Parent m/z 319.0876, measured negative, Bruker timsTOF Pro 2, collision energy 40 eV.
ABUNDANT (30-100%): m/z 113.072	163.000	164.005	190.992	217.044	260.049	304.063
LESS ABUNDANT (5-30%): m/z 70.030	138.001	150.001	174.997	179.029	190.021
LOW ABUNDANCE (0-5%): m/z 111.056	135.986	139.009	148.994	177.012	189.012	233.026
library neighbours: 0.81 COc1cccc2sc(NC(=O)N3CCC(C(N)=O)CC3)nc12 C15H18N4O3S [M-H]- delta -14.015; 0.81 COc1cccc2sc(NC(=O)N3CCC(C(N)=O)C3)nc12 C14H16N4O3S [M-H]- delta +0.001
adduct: [M-H]-
formula: C14H16N4O3S
fragments: 304.063 C13H12N4O3S-; 260.049 C12H10N3O2S-; 217.044 C11H9N2OS-; 190.992 C8H3N2O2S-; 190.021 C9H6N2OS-; 164.005 C7H4N2OS-; 113.072 C5H9N2O-; 70.030 C3H4NO-
smiles: COc1ccc2nc(NC(=O)N3CCC(C(N)=O)C3)sc2c1
